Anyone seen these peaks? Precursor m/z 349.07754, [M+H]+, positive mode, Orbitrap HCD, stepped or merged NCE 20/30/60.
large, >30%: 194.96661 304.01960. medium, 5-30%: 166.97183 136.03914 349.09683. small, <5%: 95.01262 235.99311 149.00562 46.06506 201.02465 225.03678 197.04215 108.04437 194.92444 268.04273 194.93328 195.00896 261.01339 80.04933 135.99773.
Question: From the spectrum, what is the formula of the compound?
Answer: C17H17ClN2O2S
Question: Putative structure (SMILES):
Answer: CN(C)C(CNC(=O)c1sc2ccccc2c1Cl)c1ccco1
